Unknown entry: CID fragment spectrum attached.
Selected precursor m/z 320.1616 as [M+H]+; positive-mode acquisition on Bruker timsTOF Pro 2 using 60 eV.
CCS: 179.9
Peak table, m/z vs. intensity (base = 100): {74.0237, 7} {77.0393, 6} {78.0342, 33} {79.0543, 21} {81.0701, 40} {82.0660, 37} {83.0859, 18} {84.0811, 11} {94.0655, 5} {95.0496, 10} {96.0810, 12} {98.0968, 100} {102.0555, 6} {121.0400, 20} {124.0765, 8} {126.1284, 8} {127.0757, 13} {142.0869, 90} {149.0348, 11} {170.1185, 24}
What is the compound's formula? C16H21N3O4
Predicted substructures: ester; amide; pyridine; piperidine
Which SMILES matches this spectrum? CCOC(=O)C1(C)CCN(C(=O)c2ccc(C(N)=O)nc2)CC1
